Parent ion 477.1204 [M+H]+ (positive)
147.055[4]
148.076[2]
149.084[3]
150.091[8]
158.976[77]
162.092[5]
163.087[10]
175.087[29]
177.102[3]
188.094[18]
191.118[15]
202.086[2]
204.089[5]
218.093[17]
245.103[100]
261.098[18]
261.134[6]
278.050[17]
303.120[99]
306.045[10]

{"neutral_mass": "476.1130", "formula": "C21H22Cl2N6O3", "precursor_ion": "C21H23Cl2N6O3+", "fragments": "303.120 C13H15N6O3+; 278.050 C15H14Cl2N+; 158.976 C7H5Cl2+", "smiles": "CCN(CC)c1ccc(C=NNC(=O)c2nonc2N)c(OCc2ccc(Cl)cc2Cl)c1", "instrument": "Orbitrap ID-X", "collision_energy": "60% (normalized)"}
